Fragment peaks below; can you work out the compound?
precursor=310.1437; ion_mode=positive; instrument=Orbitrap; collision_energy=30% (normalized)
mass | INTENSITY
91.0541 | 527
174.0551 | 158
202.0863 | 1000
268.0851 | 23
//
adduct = [M+H]+
neutral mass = 309.1365
formula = C19H19NO3
rdbe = 11
groups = benzene ring, pyridine
smiles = O=c1c(CCCOCc2ccccc2)c(O)[nH]c2ccccc12
